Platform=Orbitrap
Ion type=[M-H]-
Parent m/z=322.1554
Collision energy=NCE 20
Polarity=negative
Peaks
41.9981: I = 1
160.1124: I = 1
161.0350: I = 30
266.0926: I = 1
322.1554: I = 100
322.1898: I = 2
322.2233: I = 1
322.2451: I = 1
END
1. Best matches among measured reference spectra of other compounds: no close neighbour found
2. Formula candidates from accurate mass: C16H25ClF3N (-0.3 ppm), C14H22ClN7 (+0.5 ppm), C9H19F2N9O2 (-0.9 ppm), C14H21F4N3O (+1.9 ppm), C19H21N3O2 (-2.2 ppm); 13 CHNOPSFCl formulas within 5 ppm
3. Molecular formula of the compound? C19H21N3O2
4. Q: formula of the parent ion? C19H20N3O2-
5. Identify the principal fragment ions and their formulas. 161.0350 C8H5N2O2-
6. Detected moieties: amide; urea; benzene ring
7. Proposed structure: CC1(C)CN(C(=O)Nc2cccc(C(N)=O)c2)C1c1ccccc1
